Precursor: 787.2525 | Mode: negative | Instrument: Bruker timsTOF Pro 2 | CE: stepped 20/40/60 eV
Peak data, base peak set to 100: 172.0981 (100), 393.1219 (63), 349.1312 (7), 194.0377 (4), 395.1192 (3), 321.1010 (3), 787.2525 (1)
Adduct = [2M-H]-
Formula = C19H23ClN2O5
Fragments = 393.1219 C19H22ClN2O5-, 194.0377 C10H9ClNO-, 172.0981 C8H14NO3-
Smiles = O=C(O)CCN(C(=O)C1CCN(c2ccc(Cl)cc2)C1=O)C1CCOCC1
